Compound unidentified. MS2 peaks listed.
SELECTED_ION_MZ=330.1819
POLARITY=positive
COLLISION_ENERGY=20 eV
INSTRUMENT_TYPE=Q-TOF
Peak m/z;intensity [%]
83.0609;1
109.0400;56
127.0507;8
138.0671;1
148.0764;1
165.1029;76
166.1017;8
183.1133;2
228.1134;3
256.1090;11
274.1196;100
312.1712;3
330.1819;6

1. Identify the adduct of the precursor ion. [M+H]+
2. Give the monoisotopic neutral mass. 329.1739
3. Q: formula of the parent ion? C18H24N3O3+
4. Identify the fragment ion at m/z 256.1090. C14H14N3O2+
5. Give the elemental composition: C18H23N3O3
6. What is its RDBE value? 9
7. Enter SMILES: Cc1c(C(=O)NCC(C(=O)O)c2ccccc2)cnn1C(C)(C)C
